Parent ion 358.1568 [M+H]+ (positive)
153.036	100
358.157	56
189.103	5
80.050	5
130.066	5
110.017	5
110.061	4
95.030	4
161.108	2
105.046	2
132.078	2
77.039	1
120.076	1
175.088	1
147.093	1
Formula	C19H20FN3O3
Fragments	153.036 C8H6FO2+; 95.030 C6H4F+
Groups	amide, lactam, methoxy, benzene ring, pyridine, aryl fluoride
Name	2-fluoro-4-methoxy-N-{[(2R,3S)-1-methyl-5-oxo-2-(pyridin-4-yl)pyrrolidin-3-yl]methyl}benzamide
Smiles	COc1ccc(C(=O)NCC2CC(=O)N(C)C2c2ccncc2)c(F)c1
Instrument	Bruker timsTOF Pro 2
Collision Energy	stepped 20/40/60 eV
Ccs	192.5
